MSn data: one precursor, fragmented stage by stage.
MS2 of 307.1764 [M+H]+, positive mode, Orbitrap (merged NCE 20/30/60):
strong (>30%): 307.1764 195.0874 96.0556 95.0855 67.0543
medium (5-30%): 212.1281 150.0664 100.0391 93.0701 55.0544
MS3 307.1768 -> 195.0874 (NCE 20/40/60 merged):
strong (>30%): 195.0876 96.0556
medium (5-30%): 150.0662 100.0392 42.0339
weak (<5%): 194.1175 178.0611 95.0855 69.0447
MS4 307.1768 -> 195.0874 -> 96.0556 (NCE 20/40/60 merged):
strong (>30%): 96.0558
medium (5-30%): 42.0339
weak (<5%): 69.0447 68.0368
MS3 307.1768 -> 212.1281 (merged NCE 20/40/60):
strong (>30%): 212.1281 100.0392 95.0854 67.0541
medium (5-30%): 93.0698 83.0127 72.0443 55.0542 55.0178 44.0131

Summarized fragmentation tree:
C15H23N4O3+ -(C7H12O)-> C8H11N4O2+ -(C4H5NO2)-> C4H6N3+
C15H23N4O3+ -(C4H5N3)-> C11H18NO3+
formula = C15H22N4O3
smiles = O=C(NC1CCC(CO)CC1)C1CC(=O)N(c2cn[nH]c2)C1
